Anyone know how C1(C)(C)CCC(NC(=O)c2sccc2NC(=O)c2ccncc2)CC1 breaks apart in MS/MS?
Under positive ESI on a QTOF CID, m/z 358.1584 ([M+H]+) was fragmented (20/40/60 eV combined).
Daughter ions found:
peaks:
  - [231.024, 100]
  - [358.159, 42]
  - [203.028, 12]
  - [205.044, 5]
  - [151.981, 4]
  - [177.049, 3]
Ion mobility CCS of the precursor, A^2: 201.6
